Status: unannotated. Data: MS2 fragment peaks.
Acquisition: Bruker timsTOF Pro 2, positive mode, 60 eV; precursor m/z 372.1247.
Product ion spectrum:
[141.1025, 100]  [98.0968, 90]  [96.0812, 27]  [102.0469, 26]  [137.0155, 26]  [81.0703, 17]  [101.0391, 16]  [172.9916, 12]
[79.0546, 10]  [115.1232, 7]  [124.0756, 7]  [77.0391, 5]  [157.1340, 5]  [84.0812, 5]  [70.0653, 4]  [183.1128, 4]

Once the [M+H]+ adduct is accounted for, M = 372.1247 - 1.0073 = 371.1174 Da.
Filtering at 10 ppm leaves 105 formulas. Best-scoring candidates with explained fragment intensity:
C13H18FN7O3S -0.4 ppm, 100%
C14H22N5O3PS -1.8 ppm, 100%
C17H23Cl2N3O2 +1.9 ppm, 100%
C16H23ClN3O3P +2.3 ppm, 100%
Tied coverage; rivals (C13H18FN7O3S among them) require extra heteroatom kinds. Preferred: C17H23Cl2N3O2, +1.9 ppm, RDBE 7.
Fragment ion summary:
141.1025 C7H13N2O+, loss of C10H11Cl2NO
137.0155 C8H6Cl+, loss of C9H18ClN3O2
102.0469 C8H6+, loss of C9H18Cl2N3O2
98.0968 C6H12N+, loss of C11H12Cl2N2O2
96.0812 C6H10N+, loss of C11H14Cl2N2O2
Fragment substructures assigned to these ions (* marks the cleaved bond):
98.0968 *CC1CCCN(*)C1
96.0812 *CC1CCCN(*)C1
Structure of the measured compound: N-[(1S)-1-(2,5-dichlorophenyl)ethyl]-3-(acetamidomethyl)piperidine-1-carboxamide, C17H23Cl2N3O2, CC(=O)NCC1CCCN(C(=O)NC(C)c2cc(Cl)ccc2Cl)C1.
